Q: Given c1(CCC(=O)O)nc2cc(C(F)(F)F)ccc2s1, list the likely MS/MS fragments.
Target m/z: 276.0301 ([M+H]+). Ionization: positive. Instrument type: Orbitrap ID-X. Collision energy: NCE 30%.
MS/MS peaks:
258.0192(1.00)
230.0246(0.28)
216.0089(0.07)
276.0301(0.02)
